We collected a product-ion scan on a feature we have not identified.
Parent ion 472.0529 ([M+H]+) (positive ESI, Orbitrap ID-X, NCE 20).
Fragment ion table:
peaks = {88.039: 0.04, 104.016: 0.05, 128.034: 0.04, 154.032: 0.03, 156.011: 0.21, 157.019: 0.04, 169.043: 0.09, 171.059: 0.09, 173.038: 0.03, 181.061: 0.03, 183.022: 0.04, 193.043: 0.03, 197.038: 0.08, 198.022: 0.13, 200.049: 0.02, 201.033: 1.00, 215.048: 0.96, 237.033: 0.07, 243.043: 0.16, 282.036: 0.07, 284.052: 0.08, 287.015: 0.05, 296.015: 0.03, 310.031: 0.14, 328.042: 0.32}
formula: C15H17N7O5S3
class: Carboxylic acids and derivatives / Amino acids, peptides, and analogues
name: cefmetazole
smiles: COC1(NC(=O)CSCC#N)C(=O)N2C(C(=O)O)=C(CSc3nnnn3C)CSC21
